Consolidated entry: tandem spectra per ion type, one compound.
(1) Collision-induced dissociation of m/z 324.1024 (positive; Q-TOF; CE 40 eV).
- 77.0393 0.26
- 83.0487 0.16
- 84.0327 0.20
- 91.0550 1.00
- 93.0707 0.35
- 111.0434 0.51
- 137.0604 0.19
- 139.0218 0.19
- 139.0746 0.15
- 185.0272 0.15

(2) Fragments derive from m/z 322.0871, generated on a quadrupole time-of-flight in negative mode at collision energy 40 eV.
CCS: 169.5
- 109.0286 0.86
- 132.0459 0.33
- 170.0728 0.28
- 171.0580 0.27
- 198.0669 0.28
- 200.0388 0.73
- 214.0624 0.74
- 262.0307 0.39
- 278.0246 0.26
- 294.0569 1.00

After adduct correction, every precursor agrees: 323.0951 from 324.1024 as [M+H]+, 323.0944 from 322.0871 as [M-H]-.
Question: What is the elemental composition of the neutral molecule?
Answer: C14H17N3O4S
Question: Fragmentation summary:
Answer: from the [M+H]+ precursor, 185.0272 C8H9O3S+; 139.0218 C7H7OS+; 93.0707 C7H9+; 91.0550 C7H7+; 77.0393 C6H5+
Question: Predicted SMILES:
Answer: CCOc1cncc(NS(=O)(=O)c2cc(C)ccc2OC)n1
Question: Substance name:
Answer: N-(6-ethoxypyrazin-2-yl)-2-methoxy-5-methylbenzene-1-sulfonamide
